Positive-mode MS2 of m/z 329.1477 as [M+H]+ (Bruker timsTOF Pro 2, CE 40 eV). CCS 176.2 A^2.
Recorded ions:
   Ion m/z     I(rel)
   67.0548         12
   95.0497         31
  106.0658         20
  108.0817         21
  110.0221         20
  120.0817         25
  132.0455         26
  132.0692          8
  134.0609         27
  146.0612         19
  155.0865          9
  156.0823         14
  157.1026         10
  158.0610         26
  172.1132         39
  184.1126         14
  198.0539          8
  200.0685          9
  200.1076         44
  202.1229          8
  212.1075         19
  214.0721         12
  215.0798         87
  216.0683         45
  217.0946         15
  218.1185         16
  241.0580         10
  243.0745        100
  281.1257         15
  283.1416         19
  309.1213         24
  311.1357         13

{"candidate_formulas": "C11H25N2O7P (+1.5 ppm), C16H19F3N2O2 (+1.7 ppm), C10H24N4O6S (-3.8 ppm), C12H26Cl2N4O2 (-8.7 ppm); 50 CHNOPSFCl formulas within 10 ppm", "formula": "C16H19F3N2O2", "precursor_ion": "C16H20F3N2O2+", "rdbe": "7", "name": "1-hydroxy-N-[2-(2,2,2-trifluoroethyl)-2,3-dihydro-1H-isoindol-4-yl]cyclopentane-1-carboxamide", "smiles": "O=C(Nc1cccc2c1CN(CC(F)(F)F)C2)C1(O)CCCC1"}
